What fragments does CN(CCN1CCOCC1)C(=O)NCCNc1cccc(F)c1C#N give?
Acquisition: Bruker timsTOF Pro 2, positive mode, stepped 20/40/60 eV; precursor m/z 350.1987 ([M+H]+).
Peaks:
Large (30-100%):
101.0713 [C4H9N2O+], 114.0917 [C6H12NO+], 145.1343 [C7H17N2O+], 263.1311 [C13H16FN4O+], 350.1991 [C17H25FN5O2+]
Medium (5-30%):
70.0290 [C3H4NO+], 127.0871 [C6H11N2O+], 163.0671 [C9H8FN2+]
Small (0-5%):
70.0654 [C4H8N+], 84.0808 [C5H10N+], 116.0498 [C8H6N+], 122.0401 [C7H5FN+], 136.0559 [C8H7FN+], 146.0405 [C9H5FN+], 171.1133 [C8H15N2O2+]
